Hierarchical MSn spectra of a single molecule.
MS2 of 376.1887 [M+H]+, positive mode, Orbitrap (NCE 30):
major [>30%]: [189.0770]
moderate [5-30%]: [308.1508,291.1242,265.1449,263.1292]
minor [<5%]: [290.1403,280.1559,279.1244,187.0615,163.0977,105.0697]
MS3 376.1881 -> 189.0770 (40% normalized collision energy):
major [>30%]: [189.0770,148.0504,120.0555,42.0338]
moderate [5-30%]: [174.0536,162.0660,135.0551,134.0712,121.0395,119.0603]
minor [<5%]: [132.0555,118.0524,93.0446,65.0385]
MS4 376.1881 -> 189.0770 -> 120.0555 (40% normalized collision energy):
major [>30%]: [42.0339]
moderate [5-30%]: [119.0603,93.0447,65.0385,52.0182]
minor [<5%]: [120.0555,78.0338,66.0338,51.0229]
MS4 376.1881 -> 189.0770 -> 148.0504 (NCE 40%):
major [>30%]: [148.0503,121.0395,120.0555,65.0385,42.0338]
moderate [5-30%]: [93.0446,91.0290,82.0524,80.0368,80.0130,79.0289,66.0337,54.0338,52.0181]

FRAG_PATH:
C20H22N7O+ -(C11H13N3)-> C9H9N4O+ -(C3H3NO)-> C6H6N3+
C20H22N7O+ -(C11H13N3)-> C9H9N4O+ -(C2H3N)-> C7H6N3O+
1. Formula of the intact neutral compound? C20H21N7O
2. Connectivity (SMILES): c1(-c2cnn(C)c2)nn(C)cc1C(=O)NCc1cccc(Cn2cccn2)c1
